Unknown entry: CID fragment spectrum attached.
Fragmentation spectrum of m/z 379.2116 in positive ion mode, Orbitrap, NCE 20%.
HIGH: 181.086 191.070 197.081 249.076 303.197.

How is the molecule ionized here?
[M+H]+
PRECURSOR_FORMULA:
C21H31O6+
Formula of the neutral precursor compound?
C21H30O6
From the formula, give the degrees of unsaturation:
7
Functional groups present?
carboxylic acid, ketone, methoxy, long alkyl chain
What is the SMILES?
CCCCCCCCCC(=CC1=C(C)C(=O)C(OC)=C(OC)C1=O)C(=O)O
